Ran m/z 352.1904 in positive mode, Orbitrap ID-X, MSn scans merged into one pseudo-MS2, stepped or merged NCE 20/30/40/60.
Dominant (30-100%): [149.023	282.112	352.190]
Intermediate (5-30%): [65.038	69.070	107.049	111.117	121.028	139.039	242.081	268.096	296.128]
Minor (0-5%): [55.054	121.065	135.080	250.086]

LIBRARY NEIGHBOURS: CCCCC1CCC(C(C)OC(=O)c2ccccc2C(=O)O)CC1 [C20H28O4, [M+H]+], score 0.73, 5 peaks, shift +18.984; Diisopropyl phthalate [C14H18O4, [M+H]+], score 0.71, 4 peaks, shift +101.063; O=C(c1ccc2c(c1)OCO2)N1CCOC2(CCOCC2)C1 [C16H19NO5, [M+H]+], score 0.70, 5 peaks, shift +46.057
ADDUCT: [M+H]+
CANDIDATE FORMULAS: C10H25F4N7S (+0.8 ppm), C22H25NO3 (-0.9 ppm), C17H26ClN5O (+1.5 ppm), C15H31ClN3O2P (-3.2 ppm); 20 CHNOPSFCl formulas within 5 ppm
FORMULA: C22H25NO3
FRAGMENTS: 296.128 C18H18NO3+, 282.112 C17H16NO3+, 149.023 C8H5O3+
NAME: Tamibarotene
SMILES: CC1(C)CCC(C)(C)c2cc(NC(=O)c3ccc(C(=O)O)cc3)ccc21
